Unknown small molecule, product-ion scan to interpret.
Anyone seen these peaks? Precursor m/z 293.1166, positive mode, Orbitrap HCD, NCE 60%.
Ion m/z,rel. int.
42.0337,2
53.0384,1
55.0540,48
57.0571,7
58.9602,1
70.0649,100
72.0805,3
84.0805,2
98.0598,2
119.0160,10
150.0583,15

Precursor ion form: [M+H]+. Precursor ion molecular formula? C11H21N2O5S+. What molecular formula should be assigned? C11H20N2O5S. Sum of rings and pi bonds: 3. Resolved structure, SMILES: CC(C)C(NC(=O)N(C)C1CCS(=O)(=O)C1)C(=O)O.
